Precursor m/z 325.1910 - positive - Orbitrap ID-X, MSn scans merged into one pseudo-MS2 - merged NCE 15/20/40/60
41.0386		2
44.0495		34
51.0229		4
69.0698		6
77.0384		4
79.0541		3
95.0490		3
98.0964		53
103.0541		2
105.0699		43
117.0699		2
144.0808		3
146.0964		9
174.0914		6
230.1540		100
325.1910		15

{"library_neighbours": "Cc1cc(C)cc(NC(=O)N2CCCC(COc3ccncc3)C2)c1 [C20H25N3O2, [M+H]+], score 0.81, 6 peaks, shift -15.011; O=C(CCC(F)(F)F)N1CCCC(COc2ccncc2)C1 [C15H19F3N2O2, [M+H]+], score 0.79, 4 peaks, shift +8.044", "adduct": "[M+H]+", "candidate_formulas": "C20H24N2O2 (-0.2 ppm), C11H26FN6O2P (-0.5 ppm), C10H22F2N8O2 (+1.1 ppm), C15H27F3N2S (-3.0 ppm), C15H24F4N2O (+3.8 ppm); 13 CHNOPSFCl formulas within 5 ppm", "formula": "C20H24N2O2", "diagnostic_ions": "77.0384 = phenyl", "smiles": "C1(COc2ccncc2)CCCN(C(=O)Cc2cccc(C)c2)C1"}
